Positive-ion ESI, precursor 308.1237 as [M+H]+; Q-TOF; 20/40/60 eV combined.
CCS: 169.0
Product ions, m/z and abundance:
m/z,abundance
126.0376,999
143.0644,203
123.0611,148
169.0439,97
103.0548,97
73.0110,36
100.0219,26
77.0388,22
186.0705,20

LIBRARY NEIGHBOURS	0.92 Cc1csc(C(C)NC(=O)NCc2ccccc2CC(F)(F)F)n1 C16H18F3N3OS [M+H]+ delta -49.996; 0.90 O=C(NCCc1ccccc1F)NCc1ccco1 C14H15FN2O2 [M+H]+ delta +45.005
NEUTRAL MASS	307.1155
FORMULA	C15H18FN3OS
PRECURSOR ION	C15H19FN3OS+
FRAGMENTS	126.0376 C6H8NS+; 123.0611 C8H8F+; 103.0548 C8H7+
NAME	1-[1-(4-fluorophenyl)ethyl]-3-[1-(4-methyl-1,3-thiazol-2-yl)ethyl]urea
SMILES	c1(C(C)NC(=O)NC(C)c2nc(C)cs2)ccc(F)cc1
